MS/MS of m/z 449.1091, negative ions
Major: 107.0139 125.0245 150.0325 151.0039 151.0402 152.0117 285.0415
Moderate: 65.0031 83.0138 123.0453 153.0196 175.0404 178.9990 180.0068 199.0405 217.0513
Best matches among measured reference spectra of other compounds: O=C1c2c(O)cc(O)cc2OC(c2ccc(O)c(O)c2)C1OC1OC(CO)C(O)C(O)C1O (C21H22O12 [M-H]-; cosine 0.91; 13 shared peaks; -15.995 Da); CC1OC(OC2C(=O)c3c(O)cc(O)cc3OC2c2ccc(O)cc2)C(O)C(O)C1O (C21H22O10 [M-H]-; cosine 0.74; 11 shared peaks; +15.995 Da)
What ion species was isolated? [M-H]-
Formula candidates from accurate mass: C21H22O11 (+0.4 ppm), C11H28ClN8O3PS2 (+2.6 ppm), C16H31ClO8S2 (+3.3 ppm), C16H24Cl2N6O5 (-4.8 ppm); 162 CHNOPSFCl formulas within 5 ppm
Formula: C21H22O11
Assign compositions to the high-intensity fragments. 152.0117 C7H4O4-; 151.0402 C8H7O3-; 151.0039 C7H3O4-; 125.0245 C6H5O3-; 107.0139 C6H3O2-
Which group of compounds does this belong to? Flavonoid glycosides
Moieties: ketone, phenol, alcohol, glycoside, benzene ring
Structural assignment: CC1OC(OC2C(=O)c3c(O)cc(O)cc3OC2c2ccc(O)c(O)c2)C(O)C(O)C1O
MS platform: Orbitrap ID-X
Energy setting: NCE 60%
